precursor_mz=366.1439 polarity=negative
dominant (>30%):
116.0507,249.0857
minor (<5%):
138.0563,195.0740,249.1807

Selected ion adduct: [M-H]-. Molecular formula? C18H20F3N3O2. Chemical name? 1-[3-(1H-indol-1-yl)propanoyl]-N-(2,2,2-trifluoroethyl)pyrrolidine-2-carboxamide. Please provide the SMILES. O=C(NCC(F)(F)F)C1CCCN1C(=O)CCn1ccc2ccccc21. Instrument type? Bruker timsTOF Pro 2. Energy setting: 20 eV. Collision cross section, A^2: 183.7.
